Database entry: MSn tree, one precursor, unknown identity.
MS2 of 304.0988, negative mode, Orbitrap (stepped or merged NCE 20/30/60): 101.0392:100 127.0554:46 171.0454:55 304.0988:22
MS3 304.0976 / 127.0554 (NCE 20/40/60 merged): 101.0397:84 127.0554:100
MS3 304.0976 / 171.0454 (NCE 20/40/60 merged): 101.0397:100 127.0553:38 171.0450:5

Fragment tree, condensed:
C19H14NO3-, minus C9H7NO3 gives C10H7-
C19H14NO3-, minus C8H7NO gives C11H7O2-
1. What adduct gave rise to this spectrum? [M-H]-
2. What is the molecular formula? C19H15NO3
3. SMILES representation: Cc1cccc(NC(=O)c2ccc(C(=O)c3ccccc3)o2)c1
4. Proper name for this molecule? 5-benzoyl-N-(3-methylphenyl)-2-furamide
